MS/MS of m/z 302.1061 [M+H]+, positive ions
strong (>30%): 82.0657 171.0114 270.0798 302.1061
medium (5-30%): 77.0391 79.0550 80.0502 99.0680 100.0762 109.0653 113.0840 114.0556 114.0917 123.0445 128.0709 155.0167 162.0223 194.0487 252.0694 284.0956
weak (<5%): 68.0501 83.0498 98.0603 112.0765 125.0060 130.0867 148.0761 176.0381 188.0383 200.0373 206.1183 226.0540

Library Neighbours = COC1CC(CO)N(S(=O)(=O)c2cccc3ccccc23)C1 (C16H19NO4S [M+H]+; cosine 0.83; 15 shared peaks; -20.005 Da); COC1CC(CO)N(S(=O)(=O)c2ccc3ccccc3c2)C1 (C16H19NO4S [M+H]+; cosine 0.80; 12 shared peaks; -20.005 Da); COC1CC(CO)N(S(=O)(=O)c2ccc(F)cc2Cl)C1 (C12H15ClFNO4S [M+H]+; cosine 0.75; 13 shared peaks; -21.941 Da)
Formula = C13H19NO5S
Fragments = 270.0798 C12H16NO4S+; 171.0114 C7H7O3S+; 82.0657 C5H8N+
Smiles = COc1ccccc1S(=O)(=O)N1CC(OC)CC1CO
Name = [(2S,4R)-4-methoxy-1-(2-methoxybenzenesulfonyl)pyrrolidin-2-yl]methanol
Instrument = Bruker timsTOF Pro 2
Collision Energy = 20 eV
Ccs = 159.1
